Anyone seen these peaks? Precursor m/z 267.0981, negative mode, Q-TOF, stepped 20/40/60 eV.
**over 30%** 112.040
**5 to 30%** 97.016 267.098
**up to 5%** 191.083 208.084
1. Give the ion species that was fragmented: [M-H]-
2. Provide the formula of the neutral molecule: C12H16N2O5
3. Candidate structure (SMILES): COCc1cc(C(=O)N2CCCCC2C(=O)O)no1
